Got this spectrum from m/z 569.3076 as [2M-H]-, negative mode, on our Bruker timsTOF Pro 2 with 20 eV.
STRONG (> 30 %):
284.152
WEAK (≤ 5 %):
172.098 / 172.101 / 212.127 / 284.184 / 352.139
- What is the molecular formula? C14H23NO5
- Write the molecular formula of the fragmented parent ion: C28H45N2O10-
- What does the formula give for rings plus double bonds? 4
- Report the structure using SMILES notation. O=C(O)CCN(CC1CCCO1)C(=O)C1CCCOC1
